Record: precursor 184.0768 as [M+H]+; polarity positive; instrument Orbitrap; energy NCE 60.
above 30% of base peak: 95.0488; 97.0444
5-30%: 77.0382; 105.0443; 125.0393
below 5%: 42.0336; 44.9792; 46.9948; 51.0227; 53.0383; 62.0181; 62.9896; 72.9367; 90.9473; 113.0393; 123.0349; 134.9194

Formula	C9H10FNO2
Smiles	CNC(C(=O)O)c1ccc(F)cc1
